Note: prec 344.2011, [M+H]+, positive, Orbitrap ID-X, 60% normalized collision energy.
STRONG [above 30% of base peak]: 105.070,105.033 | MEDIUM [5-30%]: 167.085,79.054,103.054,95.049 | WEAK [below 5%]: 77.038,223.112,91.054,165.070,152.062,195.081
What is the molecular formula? C24H25NO. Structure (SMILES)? CC(c1ccccc1)N1CCC1C(O)(c1ccccc1)c1ccccc1.
